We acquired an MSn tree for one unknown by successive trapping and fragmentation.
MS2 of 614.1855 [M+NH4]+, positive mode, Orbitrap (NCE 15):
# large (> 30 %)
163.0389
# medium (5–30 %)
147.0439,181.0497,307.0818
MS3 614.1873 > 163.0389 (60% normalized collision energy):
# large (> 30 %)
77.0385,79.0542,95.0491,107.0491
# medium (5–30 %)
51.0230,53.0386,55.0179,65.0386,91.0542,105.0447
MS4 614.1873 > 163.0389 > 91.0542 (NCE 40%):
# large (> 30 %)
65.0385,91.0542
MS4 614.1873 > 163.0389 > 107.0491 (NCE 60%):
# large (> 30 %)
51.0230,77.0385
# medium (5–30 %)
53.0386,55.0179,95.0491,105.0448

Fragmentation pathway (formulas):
C30H32NO13+ -(C21H25NO10)-> C9H7O3+ -(C2O3)-> C7H7+
C30H32NO13+ -(C21H25NO10)-> C9H7O3+ -(C2O2)-> C7H7O+
Identify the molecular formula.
C30H28O13
Structure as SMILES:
OC1(C=CC(=O)OCC2OC(Oc3ccc(O)cc3)C(O)C(OC(=O)C=CC3(O)C=CC(=O)C=C3)C2O)C=CC(=O)C=C1
